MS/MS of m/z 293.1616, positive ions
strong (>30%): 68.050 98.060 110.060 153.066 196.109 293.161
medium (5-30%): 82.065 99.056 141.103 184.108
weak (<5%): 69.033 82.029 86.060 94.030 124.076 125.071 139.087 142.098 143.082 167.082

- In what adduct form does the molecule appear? [M+H]+
- Formulas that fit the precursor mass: C14H20N4O3 (+2.7 ppm), C12H25N2O4P (-3.0 ppm), C13H24O7 (+7.3 ppm), C14H23ClF2N2 (+8.7 ppm), C9H18F2N8O (-9.7 ppm); 15 CHNOPSFCl formulas within 10 ppm
- Composition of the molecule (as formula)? C14H20N4O3
- Major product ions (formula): 153.066 C7H9N2O2+; 110.060 C6H8NO+; 68.050 C4H6N+
- Structure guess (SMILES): Cc1noc(C)c1CNC(=O)N(C)Cc1c(C)noc1C
- Instrument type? Bruker timsTOF Pro 2
- CE: stepped 20/40/60 eV
- Collision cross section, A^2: 161.6
